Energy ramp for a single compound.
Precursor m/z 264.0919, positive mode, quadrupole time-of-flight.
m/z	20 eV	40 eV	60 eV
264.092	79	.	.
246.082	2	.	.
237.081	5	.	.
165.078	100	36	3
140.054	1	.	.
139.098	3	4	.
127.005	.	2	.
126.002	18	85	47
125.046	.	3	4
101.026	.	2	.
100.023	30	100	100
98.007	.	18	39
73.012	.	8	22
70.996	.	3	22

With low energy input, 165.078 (C7H9N4O+) is the prominent product ion; with high energy input, 100.023 (C4H6NS+) is.
1. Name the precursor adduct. [M+H]+
2. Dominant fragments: 165.078 C7H9N4O+; 126.002 C5H4NOS+; 100.023 C4H6NS+; 98.007 C4H4NS+
3. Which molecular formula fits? C11H13N5OS
4. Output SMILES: Cc1ncsc1C(=O)Nc1nnc(C)n1C1CC1
